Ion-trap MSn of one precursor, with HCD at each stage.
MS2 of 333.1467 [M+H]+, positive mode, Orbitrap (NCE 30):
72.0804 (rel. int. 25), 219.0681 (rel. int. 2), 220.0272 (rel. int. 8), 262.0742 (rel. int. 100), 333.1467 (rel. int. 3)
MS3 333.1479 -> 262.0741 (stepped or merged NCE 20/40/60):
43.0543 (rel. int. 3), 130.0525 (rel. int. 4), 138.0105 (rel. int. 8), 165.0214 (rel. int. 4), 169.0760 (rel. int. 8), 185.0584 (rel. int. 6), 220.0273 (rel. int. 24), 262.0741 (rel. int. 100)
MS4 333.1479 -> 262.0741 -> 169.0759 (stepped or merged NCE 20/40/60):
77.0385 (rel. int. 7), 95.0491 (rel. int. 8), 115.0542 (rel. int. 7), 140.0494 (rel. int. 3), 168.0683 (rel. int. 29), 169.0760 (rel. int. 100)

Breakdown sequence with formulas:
C17H22ClN4O+ -(C4H9N)-> C13H13ClN3O+ -(C2H4ClNO)-> C11H9N2+
1. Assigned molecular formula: C17H21ClN4O
2. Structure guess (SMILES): c1(Cl)ccccc1-n1ncc(NC(=O)N2CC(C)C2)c1C(C)C
